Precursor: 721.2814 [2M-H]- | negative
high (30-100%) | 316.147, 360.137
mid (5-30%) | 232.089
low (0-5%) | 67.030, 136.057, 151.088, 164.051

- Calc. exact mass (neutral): 361.1438
- Write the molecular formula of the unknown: C18H20FN3O4
- Tentative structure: Cc1cc(C(NC(=O)c2ccn(C3CCOCC3)n2)C(=O)O)ccc1F
- MS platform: Bruker timsTOF Pro 2
- Energy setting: 20/40/60 eV combined
- CCS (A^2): 268.7
